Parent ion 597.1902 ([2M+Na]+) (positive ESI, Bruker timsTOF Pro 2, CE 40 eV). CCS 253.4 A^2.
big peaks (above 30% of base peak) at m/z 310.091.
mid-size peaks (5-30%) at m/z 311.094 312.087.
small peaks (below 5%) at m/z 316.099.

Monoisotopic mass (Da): 287.1014
What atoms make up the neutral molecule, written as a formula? C13H21NO2S2
